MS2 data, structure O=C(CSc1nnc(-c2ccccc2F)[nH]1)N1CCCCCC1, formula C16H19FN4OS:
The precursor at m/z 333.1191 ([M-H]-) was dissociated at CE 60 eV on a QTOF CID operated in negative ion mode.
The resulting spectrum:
over 30%	84.987 [C2HN2S-]; 158.007; 162.047 [C8H5FN3-]; 165.005; 206.020 [C9H5FN3S-]
5 to 30%	81.976 [C3NS-]; 144.998; 178.014
Ion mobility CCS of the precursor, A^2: 179.1
